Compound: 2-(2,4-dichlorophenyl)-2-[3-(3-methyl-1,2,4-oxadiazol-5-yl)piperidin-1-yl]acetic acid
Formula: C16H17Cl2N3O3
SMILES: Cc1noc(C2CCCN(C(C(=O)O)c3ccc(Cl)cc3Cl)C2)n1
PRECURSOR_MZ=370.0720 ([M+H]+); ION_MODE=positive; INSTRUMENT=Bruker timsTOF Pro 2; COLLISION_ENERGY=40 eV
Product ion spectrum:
big peaks (over 30%):
146.976 / 174.971
mid-size peaks (5 to 30%):
84.081 / 111.000 / 139.087 / 167.998 / 168.114 / 202.966
small peaks (up to 5%):
82.065 / 112.076 / 139.006 / 324.067
CCS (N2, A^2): 183.5
